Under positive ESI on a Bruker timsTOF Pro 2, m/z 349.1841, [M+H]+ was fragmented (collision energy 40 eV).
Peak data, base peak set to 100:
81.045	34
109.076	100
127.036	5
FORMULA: C18H22F2N4O
FRAGMENTS: 127.036 C7H5F2+; 109.076 C6H9N2+; 81.045 C4H5N2+
SMILES: CCn1cc(CNC2CCCN(Cc3ccc(F)cc3F)C2=O)cn1
